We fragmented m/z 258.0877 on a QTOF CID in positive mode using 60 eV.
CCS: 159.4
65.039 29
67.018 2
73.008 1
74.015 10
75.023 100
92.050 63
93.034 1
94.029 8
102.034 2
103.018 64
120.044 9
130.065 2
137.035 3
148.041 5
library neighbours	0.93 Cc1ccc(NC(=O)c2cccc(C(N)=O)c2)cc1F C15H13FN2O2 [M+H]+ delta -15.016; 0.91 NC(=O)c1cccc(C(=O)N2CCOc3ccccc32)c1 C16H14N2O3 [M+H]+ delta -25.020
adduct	[M+H]+
formula	C13H11N3O3
precursor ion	C13H12N3O3+
fragments	148.041 C8H6NO2+, 137.035 C6H5N2O2+, 120.044 C7H6NO+, 103.018 C7H3O+, 94.029 C5H4NO+, 92.050 C6H6N+, 75.023 C6H3+, 74.015 C6H2+
smiles	NC(=O)c1cccc(C(=O)Nc2ncccc2O)c1
name	N1-(3-hydroxypyridin-2-yl)benzene-1,3-dicarboxamide
